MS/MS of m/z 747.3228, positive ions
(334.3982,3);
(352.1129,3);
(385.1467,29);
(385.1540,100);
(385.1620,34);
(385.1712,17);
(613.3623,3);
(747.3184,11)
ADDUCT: [2M+Na]+
FORMULA: C19H26N2O3S
INSTRUMENT: Bruker timsTOF Pro 2
COLLISION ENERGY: stepped 20/40/60 eV
CCS: 255.1
